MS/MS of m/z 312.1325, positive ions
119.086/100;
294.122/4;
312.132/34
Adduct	[M+H]+
Formula	C15H16F3N3O
Precursor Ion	C15H17F3N3O+
Smiles	Cc1ccccc1CCNC(=O)Cn1ccc(C(F)(F)F)n1
Instrument	Bruker timsTOF Pro 2
Collision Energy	20 eV
Ccs	166.9
